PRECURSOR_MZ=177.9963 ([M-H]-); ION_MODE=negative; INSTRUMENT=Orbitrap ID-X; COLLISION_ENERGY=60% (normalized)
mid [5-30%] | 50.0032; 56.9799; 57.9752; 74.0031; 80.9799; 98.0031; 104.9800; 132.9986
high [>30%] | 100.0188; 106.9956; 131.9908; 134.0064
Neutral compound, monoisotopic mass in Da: 179.0041
Proposed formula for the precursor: C8H4NO2S-
Which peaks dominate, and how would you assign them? 134.0064 C7H4NS-; 132.9986 C7H3NS-; 131.9908 C7H2NS-
Can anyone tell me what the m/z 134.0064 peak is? C7H4NS-
Which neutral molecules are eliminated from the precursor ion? CO2 (carbon dioxide) to 134.0064; CH2O2 (formic acid (or H2O + CO)) to 131.9908
Q: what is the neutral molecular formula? C8H5NO2S
How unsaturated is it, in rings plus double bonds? 7
Which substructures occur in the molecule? carboxylic acid; benzene ring
Molecular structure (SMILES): C(=O)(O)c1ccc2cnsc2c1
